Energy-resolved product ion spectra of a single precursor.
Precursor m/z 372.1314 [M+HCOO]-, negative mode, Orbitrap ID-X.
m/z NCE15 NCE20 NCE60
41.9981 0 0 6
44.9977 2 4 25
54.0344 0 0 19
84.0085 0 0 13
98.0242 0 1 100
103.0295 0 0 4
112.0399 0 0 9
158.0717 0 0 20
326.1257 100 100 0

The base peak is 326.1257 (C16H16N5O3-) when the collision energy is low and 98.0242 (C4H4NO2-) when it is high.
- Which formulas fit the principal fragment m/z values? 326.1257 C16H16N5O3-; 158.0717 C9H8N3-; 98.0242 C4H4NO2-; 84.0085 C3H2NO2-; 54.0344 C3H4N-
- What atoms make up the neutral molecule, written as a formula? C16H17N5O3
- Annotation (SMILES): Cn1nc(-c2cccnc2)cc1CNC(=O)CN1C(=O)CCC1=O
